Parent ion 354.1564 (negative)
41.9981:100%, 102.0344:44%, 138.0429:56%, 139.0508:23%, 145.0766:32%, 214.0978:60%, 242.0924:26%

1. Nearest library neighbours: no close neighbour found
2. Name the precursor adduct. [M-H]-
3. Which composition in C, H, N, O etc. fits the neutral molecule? C18H21N5O3
4. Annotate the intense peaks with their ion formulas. 214.0978 C12H12N3O-, 145.0766 C9H9N2-, 139.0508 C6H7N2O2-, 102.0344 C7H4N-, 41.9981 CNO-
5. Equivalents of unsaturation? 11
6. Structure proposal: CN1C(=O)NC2(CCN(C(=O)c3cc(C#N)cc(N(C)C)c3)CC2)C1=O
7. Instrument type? Orbitrap ID-X
8. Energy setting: NCE 45
